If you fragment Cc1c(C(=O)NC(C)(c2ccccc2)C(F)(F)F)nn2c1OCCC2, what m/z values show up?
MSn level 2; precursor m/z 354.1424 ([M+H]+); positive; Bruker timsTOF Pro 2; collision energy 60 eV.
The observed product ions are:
SHORT [up to 5%]: [133.045 [C9H6F+] 109.076 [C6H9N2+]]
MEDIUM [5 to 30%]: [109.042 80.013 [C4H2NO+] 137.035 [C6H5N2O2+] 82.029]
TALL [over 30%]: [165.066 [C8H9N2O2+]]
CCS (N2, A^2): 178.0
